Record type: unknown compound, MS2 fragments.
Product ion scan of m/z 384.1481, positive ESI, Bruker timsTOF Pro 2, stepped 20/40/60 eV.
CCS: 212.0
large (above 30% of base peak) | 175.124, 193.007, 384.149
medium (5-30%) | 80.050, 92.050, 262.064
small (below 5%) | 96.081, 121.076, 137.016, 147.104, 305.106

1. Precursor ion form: [M+H]+
2. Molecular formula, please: C21H22ClN3O2
3. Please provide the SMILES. Cc1c(C(=O)NC2CCN(Cc3ccncc3)CC2)oc2ccc(Cl)cc12
